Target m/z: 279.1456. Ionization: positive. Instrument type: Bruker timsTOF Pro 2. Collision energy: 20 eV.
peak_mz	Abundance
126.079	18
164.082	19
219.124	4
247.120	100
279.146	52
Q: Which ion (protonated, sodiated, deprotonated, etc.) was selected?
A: [M+H]+
Q: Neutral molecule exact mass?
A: 278.1379
Q: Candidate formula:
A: C13H18N4O3
Q: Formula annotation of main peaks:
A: 247.120 C12H15N4O2+, 164.082 C8H10N3O+, 126.079 C6H10N2O+
Q: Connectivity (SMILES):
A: COCCN1CCN(C(=O)c2cnc(C)cn2)CC1=O
